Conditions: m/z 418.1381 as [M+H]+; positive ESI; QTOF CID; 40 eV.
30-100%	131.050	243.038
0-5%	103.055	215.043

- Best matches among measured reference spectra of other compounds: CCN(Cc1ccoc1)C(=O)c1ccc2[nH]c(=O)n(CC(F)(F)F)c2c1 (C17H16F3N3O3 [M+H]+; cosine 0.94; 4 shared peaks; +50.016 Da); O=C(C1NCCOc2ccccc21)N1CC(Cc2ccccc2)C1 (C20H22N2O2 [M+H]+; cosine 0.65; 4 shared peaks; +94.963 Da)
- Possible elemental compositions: C21H18F3N3O3 (+1.9 ppm), C12H20N9O6P (+8.2 ppm), C15H25F2NO8S (+9.4 ppm); 176 CHNOPSFCl formulas within 10 ppm
- Formula: C21H18F3N3O3
- Fragment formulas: 243.038 C10H6F3N2O2+, 215.043 C9H6F3N2O+
- Connectivity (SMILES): CCN(Cc1cc2ccccc2o1)C(=O)c1ccc2[nH]c(=O)n(CC(F)(F)F)c2c1
